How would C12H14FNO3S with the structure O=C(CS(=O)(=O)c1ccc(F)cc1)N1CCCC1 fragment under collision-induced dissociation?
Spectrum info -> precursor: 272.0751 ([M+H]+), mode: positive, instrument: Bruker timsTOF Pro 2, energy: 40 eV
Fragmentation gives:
over 30% at m/z 85.053 / 95.030 / 113.084 / 142.997 / 158.992.
5 to 30% at m/z 70.066 / 72.081 / 75.023 / 112.076 / 113.040 / 115.001 / 123.036.
up to 5% at m/z 74.016 / 84.081 / 96.058 / 98.061.
Collision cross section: 156.0
